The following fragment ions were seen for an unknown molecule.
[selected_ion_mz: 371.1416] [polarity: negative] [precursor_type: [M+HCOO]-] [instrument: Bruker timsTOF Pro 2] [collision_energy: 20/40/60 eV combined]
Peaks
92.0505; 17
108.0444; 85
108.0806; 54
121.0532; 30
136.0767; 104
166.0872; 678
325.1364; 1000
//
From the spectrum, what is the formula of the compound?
C16H20F2N2O3
Any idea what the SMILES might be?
O=C(NC1CC2C(C1)C2(F)F)C1(c2cc(C)no2)CCOCC1
